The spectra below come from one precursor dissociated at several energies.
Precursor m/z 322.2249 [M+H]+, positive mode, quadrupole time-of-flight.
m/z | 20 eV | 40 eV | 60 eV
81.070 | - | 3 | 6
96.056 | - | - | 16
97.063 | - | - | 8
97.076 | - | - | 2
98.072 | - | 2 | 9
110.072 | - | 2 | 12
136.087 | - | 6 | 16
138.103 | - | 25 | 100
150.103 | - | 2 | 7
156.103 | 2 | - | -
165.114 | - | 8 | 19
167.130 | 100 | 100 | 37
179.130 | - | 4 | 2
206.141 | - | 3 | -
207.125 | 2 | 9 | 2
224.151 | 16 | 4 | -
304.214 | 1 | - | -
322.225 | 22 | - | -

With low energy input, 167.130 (C8H15N4+) is the prominent product ion; with high energy input, 138.103 (C7H12N3+) is.
Fragments	224.151 C10H18N5O+; 167.130 C8H15N4+; 165.114 C8H13N4+; 138.103 C7H12N3+; 136.087 C7H10N3+; 110.072 C5H8N3+; 96.056 C4H6N3+
Formula	C16H27N5O2
Name	4-methyl-N-{2-[3-(5-methyl-1H-1,2,4-triazol-3-yl)piperidin-1-yl]-2-oxoethyl}pentanamide
Smiles	Cc1nc(C2CCCN(C(=O)CNC(=O)CCC(C)C)C2)n[nH]1
